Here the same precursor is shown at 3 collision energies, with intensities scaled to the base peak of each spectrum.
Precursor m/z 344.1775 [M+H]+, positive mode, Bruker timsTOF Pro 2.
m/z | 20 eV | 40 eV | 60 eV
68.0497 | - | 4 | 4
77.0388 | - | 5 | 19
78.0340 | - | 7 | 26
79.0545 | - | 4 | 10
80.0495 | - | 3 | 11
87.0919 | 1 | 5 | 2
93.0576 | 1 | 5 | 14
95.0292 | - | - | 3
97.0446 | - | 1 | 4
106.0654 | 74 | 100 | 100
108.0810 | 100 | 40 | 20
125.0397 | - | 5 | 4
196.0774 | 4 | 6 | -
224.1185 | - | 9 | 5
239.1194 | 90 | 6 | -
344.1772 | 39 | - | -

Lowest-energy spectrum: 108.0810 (C7H10N+) on top. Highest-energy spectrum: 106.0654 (C7H8N+) on top.
FORMULA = C19H22FN3O2
SMILES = CC(c1cccnc1)N1CCN(C(=O)COc2ccccc2F)CC1
